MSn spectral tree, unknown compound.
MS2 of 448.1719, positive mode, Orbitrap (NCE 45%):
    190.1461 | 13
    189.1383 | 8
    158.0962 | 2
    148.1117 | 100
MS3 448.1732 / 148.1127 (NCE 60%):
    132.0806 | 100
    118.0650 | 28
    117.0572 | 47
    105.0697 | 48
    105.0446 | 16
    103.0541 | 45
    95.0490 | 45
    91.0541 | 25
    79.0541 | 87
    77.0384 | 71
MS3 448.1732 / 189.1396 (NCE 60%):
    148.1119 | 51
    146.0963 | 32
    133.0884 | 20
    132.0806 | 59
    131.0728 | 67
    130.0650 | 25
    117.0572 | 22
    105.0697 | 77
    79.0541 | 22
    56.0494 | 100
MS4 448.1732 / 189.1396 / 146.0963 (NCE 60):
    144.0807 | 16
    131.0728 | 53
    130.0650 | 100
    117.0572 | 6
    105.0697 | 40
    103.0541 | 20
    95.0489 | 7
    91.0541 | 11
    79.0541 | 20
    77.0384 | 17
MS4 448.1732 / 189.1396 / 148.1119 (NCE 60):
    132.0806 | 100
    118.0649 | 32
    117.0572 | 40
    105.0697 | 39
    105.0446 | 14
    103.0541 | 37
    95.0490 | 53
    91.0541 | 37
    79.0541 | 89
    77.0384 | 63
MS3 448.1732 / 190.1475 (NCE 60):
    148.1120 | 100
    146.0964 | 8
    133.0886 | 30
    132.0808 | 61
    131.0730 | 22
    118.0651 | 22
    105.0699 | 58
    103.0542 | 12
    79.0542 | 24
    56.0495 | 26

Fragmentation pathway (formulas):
C22H30N3O3S2+, minus C12H16N2O3S2 gives C10H14N+
C22H30N3O3S2+, minus C10H13NO3S2 gives C12H17N2+, minus C2H5N gives C10H12N+
C22H30N3O3S2+, minus C10H13NO3S2 gives C12H17N2+, minus C2H3N gives C10H14N+
C22H30N3O3S2+, minus C10H12NO3S2 gives C12H18N2+
Q: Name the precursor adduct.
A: [M+H]+
Q: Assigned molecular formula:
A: C22H29N3O3S2
Q: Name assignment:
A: 1-(2-{[4-(2,5-DIMETHYLPHENYL)PIPERAZIN-1-YL]SULFONYL}-4H,5H,6H,7H-THIENO[3,2-C]PYRIDIN-5-YL)PROPAN-1-ONE
Q: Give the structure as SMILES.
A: CCC(=O)N1CCc2sc(S(=O)(=O)N3CCN(c4cc(C)ccc4C)CC3)cc2C1
